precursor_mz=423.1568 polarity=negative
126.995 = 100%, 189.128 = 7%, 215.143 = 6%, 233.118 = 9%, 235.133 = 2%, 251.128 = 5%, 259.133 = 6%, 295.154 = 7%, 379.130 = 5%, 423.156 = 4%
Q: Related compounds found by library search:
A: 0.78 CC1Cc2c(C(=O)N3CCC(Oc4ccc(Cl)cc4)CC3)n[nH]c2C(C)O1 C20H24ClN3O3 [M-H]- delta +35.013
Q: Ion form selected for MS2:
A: [M-H]-
Q: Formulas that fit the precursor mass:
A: C11H31Cl2N8O3P (+1.6 ppm), C17H25F4N4O2P (-2.5 ppm), C22H29ClO6 (-2.8 ppm), C14H29N6O5PS (-4.0 ppm), C29H25FS (-4.8 ppm); 96 CHNOPSFCl formulas within 5 ppm
Q: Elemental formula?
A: C22H29ClO6
Q: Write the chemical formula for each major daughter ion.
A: 295.154 C16H23O5-, 259.133 C16H19O3-, 233.118 C14H17O3-, 189.128 C13H17O-, 126.995 C6H4ClO-
Q: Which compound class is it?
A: Eicosanoids
Q: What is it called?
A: cloprostenol
Q: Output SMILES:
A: O=C(O)CCCC=CCC1C(O)CC(O)C1C=CC(O)COc1cccc(Cl)c1
Q: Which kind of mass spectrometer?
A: Orbitrap ID-X
Q: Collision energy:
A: NCE 30
